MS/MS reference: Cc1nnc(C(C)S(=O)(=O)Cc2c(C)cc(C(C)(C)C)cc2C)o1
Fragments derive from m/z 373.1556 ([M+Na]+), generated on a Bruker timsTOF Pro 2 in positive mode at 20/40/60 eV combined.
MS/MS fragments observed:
Tall, >30% at m/z 175.149.
Medium, 5-30% at m/z 119.086	133.102	145.102	147.117	160.125	309.194	373.156.
Short, <5% at m/z 255.159.
CCS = 185.2
